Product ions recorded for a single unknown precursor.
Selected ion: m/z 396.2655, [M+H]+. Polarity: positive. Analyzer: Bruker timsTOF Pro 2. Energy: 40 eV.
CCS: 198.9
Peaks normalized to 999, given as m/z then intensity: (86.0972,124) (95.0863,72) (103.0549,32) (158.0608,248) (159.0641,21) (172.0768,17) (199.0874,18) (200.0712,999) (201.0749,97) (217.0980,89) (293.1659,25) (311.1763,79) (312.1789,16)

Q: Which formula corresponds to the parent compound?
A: C24H33N3O2
Q: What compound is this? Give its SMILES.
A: O=C(CCc1ncc(-c2ccccc2)o1)NCC1(N2CCCCC2)CCCCC1
